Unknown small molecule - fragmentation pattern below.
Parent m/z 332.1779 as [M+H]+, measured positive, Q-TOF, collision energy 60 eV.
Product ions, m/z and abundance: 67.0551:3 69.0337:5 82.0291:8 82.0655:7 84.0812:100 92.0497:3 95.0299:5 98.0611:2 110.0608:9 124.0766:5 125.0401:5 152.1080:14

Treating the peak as [M+H]+ leaves a neutral of 332.1779 - 1.0073 = 331.1706 Da.
formula_candidates=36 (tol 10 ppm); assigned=C18H22FN3O2; error=+3.1 ppm; rdbe=9
Fragment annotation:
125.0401 C7H6FO+, loss of C11H17N3O
95.0299 C6H4F+, loss of C12H19N3O2
84.0812 C5H10N+, loss of C13H13FN2O2; tetrahydropyridinium (piperidine type)
82.0655 C5H8N+, loss of C13H15FN2O2
82.0291 C4H4NO+, loss of C14H19FN2O
69.0337 C4H5O+, loss of C14H18FN3O
The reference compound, O=C(CCCOc1cccc(F)c1)N1CCCC(n2cccn2)C1, has the formula C18H22FN3O2.
